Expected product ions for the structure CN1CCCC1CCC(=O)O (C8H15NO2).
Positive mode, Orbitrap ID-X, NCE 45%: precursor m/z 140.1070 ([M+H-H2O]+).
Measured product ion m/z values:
Big peaks, above 30% of base peak | 68.049, 84.080, 96.080, 97.088, 110.096, 140.107
Mid-size peaks, 5-30% | 69.057, 122.096
